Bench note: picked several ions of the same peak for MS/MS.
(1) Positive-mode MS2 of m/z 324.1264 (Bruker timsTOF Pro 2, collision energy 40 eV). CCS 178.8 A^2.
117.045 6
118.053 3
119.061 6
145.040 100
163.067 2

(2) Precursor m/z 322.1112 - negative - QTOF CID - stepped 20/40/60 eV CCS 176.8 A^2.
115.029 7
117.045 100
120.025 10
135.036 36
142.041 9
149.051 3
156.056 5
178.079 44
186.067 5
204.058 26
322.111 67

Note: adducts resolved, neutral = 323.1191 from 324.1264 as [M+H]+, 323.1185 from 322.1112 as [M-H]-.
FORMULA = C17H14FN5O
FRAGMENTS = from the [M+H]+ precursor, 145.040 C8H5N2O+, 119.061 C7H7N2+
SMILES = N#Cc1c(F)cccc1NCCNC(=O)c1c[nH]c2ncccc12
NAME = N-{2-[(2-cyano-3-fluorophenyl)amino]ethyl}-1H-pyrrolo[2,3-b]pyridine-3-carboxamide
